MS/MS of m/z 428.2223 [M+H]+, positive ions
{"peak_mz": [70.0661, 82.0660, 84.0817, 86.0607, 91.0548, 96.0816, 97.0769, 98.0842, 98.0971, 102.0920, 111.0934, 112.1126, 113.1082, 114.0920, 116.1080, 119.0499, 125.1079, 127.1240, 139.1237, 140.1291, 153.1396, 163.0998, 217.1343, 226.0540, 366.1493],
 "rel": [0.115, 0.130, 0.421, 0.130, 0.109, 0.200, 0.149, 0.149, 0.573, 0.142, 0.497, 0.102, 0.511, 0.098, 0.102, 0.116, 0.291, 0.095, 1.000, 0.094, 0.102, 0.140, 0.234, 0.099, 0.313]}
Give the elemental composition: C20H33N3O5S
Report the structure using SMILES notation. O(CCN1CCN(CC(C)O)CC1C)c1ccc(S(=O)(=O)N2CCOCC2)cc1
Instrument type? Bruker timsTOF Pro 2
Collision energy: 60 eV
Collision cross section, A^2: 193.5
